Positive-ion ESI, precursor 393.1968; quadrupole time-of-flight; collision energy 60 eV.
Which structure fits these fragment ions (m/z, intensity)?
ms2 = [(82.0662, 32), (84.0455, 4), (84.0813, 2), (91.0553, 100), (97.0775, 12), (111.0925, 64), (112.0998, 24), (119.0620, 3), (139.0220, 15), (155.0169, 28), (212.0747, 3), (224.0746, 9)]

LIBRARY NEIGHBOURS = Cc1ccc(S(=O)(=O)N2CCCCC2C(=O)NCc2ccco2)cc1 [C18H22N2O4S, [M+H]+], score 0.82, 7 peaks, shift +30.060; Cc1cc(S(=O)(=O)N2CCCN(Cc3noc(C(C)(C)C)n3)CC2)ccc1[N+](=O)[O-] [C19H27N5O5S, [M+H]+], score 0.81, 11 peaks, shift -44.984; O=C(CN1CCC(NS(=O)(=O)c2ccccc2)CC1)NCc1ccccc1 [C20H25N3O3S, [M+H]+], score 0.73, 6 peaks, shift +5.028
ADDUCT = [M+H]+
FORMULA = C19H28N4O3S
FRAGMENTS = 111.0925 C6H11N2+, 91.0553 C7H7+, 82.0662 C5H8N+
SMILES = c1(S(=O)(=O)N2CCCN(Cc3noc(C(C)(C)C)n3)CC2)ccc(C)cc1
